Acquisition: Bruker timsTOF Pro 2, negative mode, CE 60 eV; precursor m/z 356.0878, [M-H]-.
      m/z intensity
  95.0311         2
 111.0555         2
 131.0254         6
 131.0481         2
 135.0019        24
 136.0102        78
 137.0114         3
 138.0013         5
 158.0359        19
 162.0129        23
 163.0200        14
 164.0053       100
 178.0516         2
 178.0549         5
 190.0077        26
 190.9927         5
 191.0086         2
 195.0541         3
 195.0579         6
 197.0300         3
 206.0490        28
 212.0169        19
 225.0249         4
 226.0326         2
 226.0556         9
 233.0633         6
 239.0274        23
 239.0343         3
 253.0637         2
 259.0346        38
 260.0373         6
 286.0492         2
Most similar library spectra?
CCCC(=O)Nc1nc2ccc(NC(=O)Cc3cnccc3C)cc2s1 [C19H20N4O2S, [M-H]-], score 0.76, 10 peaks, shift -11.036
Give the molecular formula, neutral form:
C18H16FN3O2S
Report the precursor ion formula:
C18H15FN3O2S-
Assign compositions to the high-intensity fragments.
190.0077 C8H4N3OS-, 162.0129 C7H4N3S-
What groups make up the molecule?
amide; benzene ring; thiazole; aryl fluoride
Structure, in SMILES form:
CCCC(=O)Nc1nc2ccc(NC(=O)c3ccccc3F)cc2s1
